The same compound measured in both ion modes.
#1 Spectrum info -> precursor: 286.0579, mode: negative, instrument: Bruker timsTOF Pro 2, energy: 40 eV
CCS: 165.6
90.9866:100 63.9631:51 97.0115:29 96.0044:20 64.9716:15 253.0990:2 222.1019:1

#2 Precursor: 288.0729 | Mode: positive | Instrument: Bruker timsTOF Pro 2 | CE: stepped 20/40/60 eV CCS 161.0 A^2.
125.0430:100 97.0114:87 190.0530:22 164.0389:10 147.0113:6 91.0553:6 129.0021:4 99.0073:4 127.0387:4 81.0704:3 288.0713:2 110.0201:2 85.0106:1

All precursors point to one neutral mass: 287.0652 from 286.0579 as [M-H]-; 287.0656 from 288.0729 as [M+H]+.
1. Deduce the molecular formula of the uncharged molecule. C12H17NO3S2
2. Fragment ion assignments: from the [M-H]- precursor, 97.0115 C5H5S-; 96.0044 C5H4S-; 90.9866 C2H3O2S-; 64.9716 HO2S-; 63.9631 O2S-
3. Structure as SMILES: CC(Cc1cccs1)NC(=O)C1CCS(=O)(=O)C1
